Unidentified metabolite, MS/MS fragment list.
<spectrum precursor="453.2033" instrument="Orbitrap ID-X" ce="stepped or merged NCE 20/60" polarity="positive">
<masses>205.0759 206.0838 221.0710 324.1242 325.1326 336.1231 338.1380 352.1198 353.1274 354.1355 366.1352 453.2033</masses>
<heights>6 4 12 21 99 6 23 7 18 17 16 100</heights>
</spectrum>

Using [M+H]+, the arithmetic 453.2033 - 1.0073 gives 452.1960 Da for M.
Candidates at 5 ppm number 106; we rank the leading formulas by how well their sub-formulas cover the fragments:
C26H24N6O2 -0.1 ppm, 87%
C11H34ClN10O3PS -0.4 ppm, 82%
C18H28N8O4S +1.3 ppm, 82%
Final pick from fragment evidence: C26H24N6O2, at -0.1 ppm, RDBE 18.
So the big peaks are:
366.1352 C22H16N5O+, loss of C4H9NO
354.1355 C21H16N5O+, loss of C5H9NO
352.1198 C21H14N5O+, loss of C5H11NO
336.1231 C21H14N5+, loss of C5H11NO2
324.1242 C20H14N5+, loss of C6H11NO2
221.0710 C14H9N2O+, loss of C12H16N4O
206.0838 C14H10N2+, loss of C12H15N4O2
205.0759 C14H9N2+, loss of C12H16N4O2
Conclusion: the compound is CC(C)NC(=O)COc1cccc(-c2nc(Nc3ccc4[nH]ncc4c3)c3ccccc3n2)c1, formula C26H24N6O2.
